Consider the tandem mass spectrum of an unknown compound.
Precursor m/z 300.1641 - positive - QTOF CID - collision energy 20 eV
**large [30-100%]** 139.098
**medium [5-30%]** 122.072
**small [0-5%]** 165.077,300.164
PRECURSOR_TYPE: [M+H]+
Best-fit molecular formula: C13H19F2N5O
Which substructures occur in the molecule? urea
Propose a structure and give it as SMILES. O=C(NCc1nc(C2CC2)n[nH]1)NC1CCC(F)(F)CC1
